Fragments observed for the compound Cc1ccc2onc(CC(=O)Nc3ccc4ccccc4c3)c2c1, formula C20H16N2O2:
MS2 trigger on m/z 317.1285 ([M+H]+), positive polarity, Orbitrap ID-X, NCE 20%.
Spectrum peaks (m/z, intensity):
ProductMz,Intensity,Ion
144.0807,999,C10H10N+
147.0440,56,
164.0705,348,
167.0731,30,C12H9N+
170.0600,274,C11H8NO+
174.0550,934,C10H8NO2+
299.1181,762,C20H15N2O+
317.1283,698,C20H17N2O2+
